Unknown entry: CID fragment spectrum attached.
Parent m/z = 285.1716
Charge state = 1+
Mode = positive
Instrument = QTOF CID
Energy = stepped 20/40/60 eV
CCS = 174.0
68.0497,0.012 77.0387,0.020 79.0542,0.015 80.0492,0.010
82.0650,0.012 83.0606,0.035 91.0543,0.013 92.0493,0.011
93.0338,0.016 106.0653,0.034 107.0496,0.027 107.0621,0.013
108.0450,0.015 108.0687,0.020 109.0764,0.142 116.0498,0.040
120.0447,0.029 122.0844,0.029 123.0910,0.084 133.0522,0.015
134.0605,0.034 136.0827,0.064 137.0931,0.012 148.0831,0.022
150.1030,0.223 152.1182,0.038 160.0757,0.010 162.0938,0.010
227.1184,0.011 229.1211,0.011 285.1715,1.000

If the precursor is [M+H]+, then M = 285.1716 - 1.0073 = 284.1643 Da.
Only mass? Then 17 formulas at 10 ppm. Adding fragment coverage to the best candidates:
C13H21FN4O2 -1.9 ppm, 74%
C16H20N4O +2.2 ppm, 79%
C9H17FN10 +7.6 ppm, 64%
C13H24N4OS -9.7 ppm, 73%
The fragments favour C16H20N4O (+2.2 ppm; RDBE 9).
What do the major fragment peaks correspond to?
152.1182 C8H14N3+, loss of C8H7NO
150.1030 C8H12N3+, loss of C8H9NO
134.0605 C8H8NO+, loss of C8H13N3
123.0910 C7H11N2+, loss of C9H10N2O
116.0498 C8H6N+, loss of C8H15N3O
109.0764 C6H9N2+, loss of C10H12N2O
106.0653 C7H8N+, loss of C9H13N3O
83.0606 C4H7N2+, loss of C12H14N2O
Annotation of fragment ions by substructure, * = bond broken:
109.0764 *c1cc(C)nc(C)n1
83.0606 *N1CCN(*)CC1
Hence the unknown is Cc1cc(N2CCN(c3ccc(O)cc3)CC2)nc(C)n1, corresponding to C16H20N4O.
